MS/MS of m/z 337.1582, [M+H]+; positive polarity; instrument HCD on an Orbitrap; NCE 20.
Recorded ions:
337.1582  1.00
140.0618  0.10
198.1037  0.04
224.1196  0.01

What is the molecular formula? C15H18F2N6O. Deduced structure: CC(C)c1nc(N2CCN(c3ncncc3F)CC2)[nH]c(=O)c1F. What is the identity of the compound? 5-fluoro-2-[4-(5-fluoropyrimidin-4-yl)piperazin-1-yl]-6-(propan-2-yl)-3,4-dihydropyrimidin-4-one.
